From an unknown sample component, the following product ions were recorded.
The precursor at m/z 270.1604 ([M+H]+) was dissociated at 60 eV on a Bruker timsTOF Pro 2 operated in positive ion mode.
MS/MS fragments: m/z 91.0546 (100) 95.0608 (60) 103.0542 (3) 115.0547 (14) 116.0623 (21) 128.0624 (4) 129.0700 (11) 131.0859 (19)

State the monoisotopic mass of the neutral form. 269.1528
Precursor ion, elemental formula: C16H20N3O+
Which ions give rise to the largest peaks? 116.0623 C9H8+, 95.0608 C5H7N2+, 91.0546 C7H7+
Suggest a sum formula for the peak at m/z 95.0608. C5H7N2+
Neutral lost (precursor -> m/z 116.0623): C7H12N3O
Hallmark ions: 91.0546 = benzyl/tropylium
Formula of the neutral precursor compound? C16H19N3O
What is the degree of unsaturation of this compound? 9
Notes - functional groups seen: amide, benzene ring, pyrazole
Any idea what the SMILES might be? Cn1ccc(CNC(=O)C2CCc3ccccc3C2)n1
